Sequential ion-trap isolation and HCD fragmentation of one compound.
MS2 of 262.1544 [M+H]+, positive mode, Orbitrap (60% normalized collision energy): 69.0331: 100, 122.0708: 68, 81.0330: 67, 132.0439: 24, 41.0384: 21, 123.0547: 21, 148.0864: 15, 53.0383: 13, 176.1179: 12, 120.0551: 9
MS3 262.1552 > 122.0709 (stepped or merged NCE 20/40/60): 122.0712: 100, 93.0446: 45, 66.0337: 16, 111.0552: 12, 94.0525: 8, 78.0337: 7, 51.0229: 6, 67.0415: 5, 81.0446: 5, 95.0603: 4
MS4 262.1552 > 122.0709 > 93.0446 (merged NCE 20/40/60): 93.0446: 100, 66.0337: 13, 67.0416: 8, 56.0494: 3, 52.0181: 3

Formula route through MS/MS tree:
C14H20N3O2+ -(C8H12O2)-> C6H8N3+ -(CH3N)-> C5H5N2+
Formula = C14H19N3O2
Smiles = C1CN(c2ncccc2NC(=O)C2CC2)CCC1O
